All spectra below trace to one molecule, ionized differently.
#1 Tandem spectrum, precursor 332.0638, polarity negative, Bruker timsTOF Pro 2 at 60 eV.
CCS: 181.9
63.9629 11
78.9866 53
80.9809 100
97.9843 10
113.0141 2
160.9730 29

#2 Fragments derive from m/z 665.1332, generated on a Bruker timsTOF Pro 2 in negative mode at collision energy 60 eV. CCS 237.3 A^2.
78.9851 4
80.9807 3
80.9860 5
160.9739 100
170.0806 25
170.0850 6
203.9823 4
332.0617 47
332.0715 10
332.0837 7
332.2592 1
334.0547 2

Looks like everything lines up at 333.0711 from 332.0638 as [M-H]-; 333.0702 from 665.1332 as [2M-H]- neutral.
Formula: C13H19NO5S2. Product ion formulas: from the [2M-H]- precursor, 170.0806 C8H12NO3-; 160.9739 C5H5O2S2-; 78.9851 CH3O2S-. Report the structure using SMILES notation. CC(C)CC(CNC(=O)c1ccc(S(C)(=O)=O)s1)C(=O)O.
